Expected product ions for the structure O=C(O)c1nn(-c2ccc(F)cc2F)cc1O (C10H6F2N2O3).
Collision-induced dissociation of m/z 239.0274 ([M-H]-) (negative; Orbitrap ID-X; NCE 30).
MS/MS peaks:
(111.0248,2),(113.0204,100) C6H3F2-,(120.0251,4),(128.0314,12),(148.0200,5),(157.0103,4),(168.0263,58),(239.0273,2) C10H5F2N2O3-
